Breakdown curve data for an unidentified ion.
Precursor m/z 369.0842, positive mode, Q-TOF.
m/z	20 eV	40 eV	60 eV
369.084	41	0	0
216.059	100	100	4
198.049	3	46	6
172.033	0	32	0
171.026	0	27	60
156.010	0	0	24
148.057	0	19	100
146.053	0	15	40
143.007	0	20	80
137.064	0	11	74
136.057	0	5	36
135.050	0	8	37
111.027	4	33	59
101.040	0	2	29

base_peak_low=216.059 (C10H12ClFNO+); base_peak_high=148.057 (C9H7FN+)
Precursor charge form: [M+H]+. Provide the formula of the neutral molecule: C17H18ClFN2O2S. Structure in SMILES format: O=C(NCCc1cccs1)N1CCOC(c2ccc(F)c(Cl)c2)C1.
